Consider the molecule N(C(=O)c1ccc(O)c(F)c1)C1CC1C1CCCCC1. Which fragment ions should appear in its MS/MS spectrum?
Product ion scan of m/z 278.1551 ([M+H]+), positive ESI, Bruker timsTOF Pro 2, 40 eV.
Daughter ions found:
**>30%** 139.0191
**5-30%** 81.0697 / 111.0239
**<5%** 83.0293 / 156.0460 / 79.0540 / 113.0395
